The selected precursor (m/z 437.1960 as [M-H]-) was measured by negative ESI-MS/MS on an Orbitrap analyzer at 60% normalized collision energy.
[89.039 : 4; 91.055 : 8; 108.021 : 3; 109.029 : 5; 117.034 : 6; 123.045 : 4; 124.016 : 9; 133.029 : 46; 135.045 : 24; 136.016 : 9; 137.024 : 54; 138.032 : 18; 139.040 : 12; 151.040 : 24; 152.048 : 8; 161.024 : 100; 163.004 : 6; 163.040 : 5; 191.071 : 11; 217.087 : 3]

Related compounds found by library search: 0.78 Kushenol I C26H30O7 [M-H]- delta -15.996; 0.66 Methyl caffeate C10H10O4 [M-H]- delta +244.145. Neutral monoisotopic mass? 438.2042. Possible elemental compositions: C16H32Cl2N8O2 (+1.7 ppm), C14H31ClN10O2S (-1.8 ppm), C26H30O6 (-2.2 ppm), C18H31FN2O9 (+4.4 ppm); 75 CHNOPSFCl formulas within 5 ppm. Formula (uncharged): C26H30O6. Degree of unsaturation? 12. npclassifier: Shikimates and Phenylpropanoids; Flavonoids; Flavanones. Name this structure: Kurarinone. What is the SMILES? C=C(C)C(CC=C(C)C)Cc1c(O)cc(OC)c2c1OC(c1ccc(O)cc1O)CC2=O. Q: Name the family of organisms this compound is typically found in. Fabaceae.
